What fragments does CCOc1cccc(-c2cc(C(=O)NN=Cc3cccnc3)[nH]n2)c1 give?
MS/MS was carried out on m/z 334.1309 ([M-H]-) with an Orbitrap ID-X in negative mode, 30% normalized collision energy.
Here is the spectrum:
| m/z | rel. int. | ion |
|---|---|---|
| 41.9980 | 42 | CNO- |
| 65.0140 | 12 | C3HN2- |
| 187.0869 | 38 | C11H11N2O- |
| 214.0741 | 6 |  |
| 230.0926 | 100 | C12H12N3O2- |
| 277.0849 | 4 |  |
| 306.1240 | 4 |  |
| 334.1303 | 13 | C18H16N5O2- |
